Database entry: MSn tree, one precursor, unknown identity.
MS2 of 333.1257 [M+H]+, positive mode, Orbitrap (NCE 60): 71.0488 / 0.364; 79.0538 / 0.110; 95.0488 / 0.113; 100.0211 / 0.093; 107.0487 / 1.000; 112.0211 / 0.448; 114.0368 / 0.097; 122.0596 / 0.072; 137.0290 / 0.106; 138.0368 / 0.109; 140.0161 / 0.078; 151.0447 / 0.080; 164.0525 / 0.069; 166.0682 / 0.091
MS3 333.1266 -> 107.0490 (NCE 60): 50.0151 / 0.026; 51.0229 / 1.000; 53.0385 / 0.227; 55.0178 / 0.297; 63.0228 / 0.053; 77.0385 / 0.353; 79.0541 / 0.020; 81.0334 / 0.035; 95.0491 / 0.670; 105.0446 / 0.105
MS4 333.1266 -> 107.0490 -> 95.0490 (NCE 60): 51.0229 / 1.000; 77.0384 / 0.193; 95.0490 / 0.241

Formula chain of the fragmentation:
C17H21N2O3S+ -(C10H14N2O2S)-> C7H7O+ -(C)-> C6H7O+
1. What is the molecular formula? C17H20N2O3S
2. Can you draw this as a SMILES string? Cc1nc(C2CCCOC2)sc1C(=O)NCc1cccc(O)c1
